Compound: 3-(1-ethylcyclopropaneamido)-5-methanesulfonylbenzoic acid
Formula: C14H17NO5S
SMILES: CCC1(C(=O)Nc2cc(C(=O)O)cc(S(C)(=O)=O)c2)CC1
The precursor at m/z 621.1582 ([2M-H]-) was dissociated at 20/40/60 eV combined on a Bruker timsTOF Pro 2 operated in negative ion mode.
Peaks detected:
> m/z 78.9861 (I 13)
> m/z 186.0934 (I 5)
> m/z 266.0862 (I 60)
> m/z 310.0765 (I 100)
